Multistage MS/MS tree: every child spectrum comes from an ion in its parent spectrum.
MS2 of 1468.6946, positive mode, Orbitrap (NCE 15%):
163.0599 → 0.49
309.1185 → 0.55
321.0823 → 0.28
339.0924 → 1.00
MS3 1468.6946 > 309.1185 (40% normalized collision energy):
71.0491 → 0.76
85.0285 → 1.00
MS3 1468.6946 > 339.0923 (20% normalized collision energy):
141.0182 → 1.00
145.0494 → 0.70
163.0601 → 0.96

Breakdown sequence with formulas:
C68H110NO33+ -(C56H89NO24)-> C12H21O9+
adduct: [M+NH4]+
formula: C68H106O33
smiles: CC=C(C)C(=O)OC1C(OC(C)=O)C23C(O)OC4(CCC5C6(C)CCC(OC7OC(C(=O)O)C(O)C(OC8OC(CO)C(O)C(O)C8OC8OC(C)C(O)C(O)C8OC8OCC(O)C(O)C8O)C7OC7OC(CO)C(O)C(O)C7O)C(C)(C)C6CCC5(C)C4(C)CC2OC(C)=O)C3CC1(C)C
